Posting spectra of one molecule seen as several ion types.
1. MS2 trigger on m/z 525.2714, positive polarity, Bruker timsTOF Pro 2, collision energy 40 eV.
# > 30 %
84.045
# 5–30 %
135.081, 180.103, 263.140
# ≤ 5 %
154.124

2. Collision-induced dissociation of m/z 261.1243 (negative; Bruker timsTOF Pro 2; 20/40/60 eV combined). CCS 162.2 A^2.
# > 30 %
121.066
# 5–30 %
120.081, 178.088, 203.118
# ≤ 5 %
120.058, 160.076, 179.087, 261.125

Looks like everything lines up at 262.1321 from 525.2714 as [2M+H]+; 262.1316 from 261.1243 as [M-H]- neutral.
Empirical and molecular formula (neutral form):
C14H18N2O3
Give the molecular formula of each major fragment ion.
from the [M-H]- precursor, 203.118 C12H15N2O-, 178.088 C10H12NO2-, 121.066 C8H9O-, 120.081 C8H10N-
Predicted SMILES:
c1(C)cccc(C)c1OCC(=O)NC1CNC(=O)C1
